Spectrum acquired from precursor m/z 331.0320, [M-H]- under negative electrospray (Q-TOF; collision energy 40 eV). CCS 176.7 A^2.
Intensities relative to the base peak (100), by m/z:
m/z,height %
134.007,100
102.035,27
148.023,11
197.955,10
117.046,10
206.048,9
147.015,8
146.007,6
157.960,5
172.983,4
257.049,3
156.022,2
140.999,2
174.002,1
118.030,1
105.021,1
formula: C16H13ClN2O2S
smiles: COc1ccc(Cl)c(NC(=O)CSc2ccc(C#N)cc2)c1
